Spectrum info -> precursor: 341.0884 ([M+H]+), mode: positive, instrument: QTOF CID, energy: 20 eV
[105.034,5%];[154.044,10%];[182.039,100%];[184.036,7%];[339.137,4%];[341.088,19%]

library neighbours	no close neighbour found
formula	C14H14F2N4O2S
fragments	154.044 C6H8N3S+; 105.034 C7H5O+
smiles	Cc1cc(N)nc(SCC(=O)Nc2ccc(OC(F)F)cc2)n1
name	2-[(4-amino-6-methylpyrimidin-2-yl)sulfanyl]-N-[4-(difluoromethoxy)phenyl]acetamide
